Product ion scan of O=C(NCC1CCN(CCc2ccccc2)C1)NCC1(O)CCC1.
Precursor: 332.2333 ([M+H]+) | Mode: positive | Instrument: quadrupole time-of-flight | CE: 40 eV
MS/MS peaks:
below 5% | 79.054 [C6H7+]; 84.081 [C5H10N+]; 103.055 [C8H7+]; 127.087 [C6H11N2O+]; 134.097 [C9H12N+]; 165.102 [C9H13N2O+]; 193.134 [C11H17N2O+]
5-30% | 139.087 [C7H11N2O+]; 186.129 [C13H16N+]; 188.144 [C13H18N+]; 205.171 [C13H21N2+]
above 30% of base peak | 105.070 [C8H9+]; 231.150 [C14H19N2O+]
CCS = 183.2
